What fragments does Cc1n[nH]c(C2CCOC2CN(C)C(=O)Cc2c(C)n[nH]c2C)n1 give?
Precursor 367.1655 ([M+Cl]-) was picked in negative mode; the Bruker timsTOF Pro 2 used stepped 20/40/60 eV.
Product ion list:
m/z 108.057 <4>; 121.064 <3>; 122.072 <8>; 134.072 <3>; 165.114 <4>; 177.114 <2>; 195.125 <100>; 331.188 <80>.
